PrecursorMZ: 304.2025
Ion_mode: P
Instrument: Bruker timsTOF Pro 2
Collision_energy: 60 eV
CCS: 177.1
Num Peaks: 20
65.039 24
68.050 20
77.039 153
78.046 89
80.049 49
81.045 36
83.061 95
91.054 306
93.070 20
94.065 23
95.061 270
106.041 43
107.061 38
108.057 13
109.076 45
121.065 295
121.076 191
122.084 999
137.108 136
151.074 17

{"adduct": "[M+H]+", "formula": "C17H25N3O2", "smiles": "COc1ccc(OC)c(CNCc2c[nH]nc2C(C)(C)C)c1"}
